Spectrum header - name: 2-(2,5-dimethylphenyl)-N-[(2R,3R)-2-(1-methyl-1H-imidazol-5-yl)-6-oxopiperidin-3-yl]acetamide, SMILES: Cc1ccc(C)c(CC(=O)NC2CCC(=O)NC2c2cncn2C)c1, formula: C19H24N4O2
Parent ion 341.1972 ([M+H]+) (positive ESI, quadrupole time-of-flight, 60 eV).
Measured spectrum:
peak 83.0616 46 <C4H7N2+>
peak 91.0552 25 <C7H7+>
peak 95.0612 21 <C5H7N2+>
peak 109.0768 20 <C6H9N2+>
peak 117.0707 8 <C9H9+>
peak 119.0864 100 <C9H11+>
peak 124.0880 9 <C6H10N3+>
peak 133.0767 11 <C8H9N2+>
peak 136.0880 22 <C7H10N3+>
peak 150.1031 19 <C8H12N3+>
peak 178.0983 29 <C9H12N3O+>
CCS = 179.4
